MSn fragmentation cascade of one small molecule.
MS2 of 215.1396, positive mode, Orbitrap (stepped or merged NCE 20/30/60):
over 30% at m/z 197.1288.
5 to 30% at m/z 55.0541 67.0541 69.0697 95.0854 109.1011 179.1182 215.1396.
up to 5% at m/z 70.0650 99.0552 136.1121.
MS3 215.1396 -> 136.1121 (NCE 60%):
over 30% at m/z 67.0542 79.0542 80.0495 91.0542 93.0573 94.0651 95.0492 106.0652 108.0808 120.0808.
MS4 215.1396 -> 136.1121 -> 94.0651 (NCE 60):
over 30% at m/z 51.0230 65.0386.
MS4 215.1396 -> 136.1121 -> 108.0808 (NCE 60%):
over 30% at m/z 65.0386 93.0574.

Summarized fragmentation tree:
C10H19N2O3+ -(CH5NO3)-> C9H14N+ -(C3H6)-> C6H8N+
C10H19N2O3+ -(CH5NO3)-> C9H14N+ -(C2H4)-> C7H10N+
1. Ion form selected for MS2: [M+H]+
2. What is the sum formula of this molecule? C10H18N2O3
3. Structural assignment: C(=O)(O)CCCCCC1NC(=O)NC1C
4. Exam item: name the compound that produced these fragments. d-Desthiobiotin
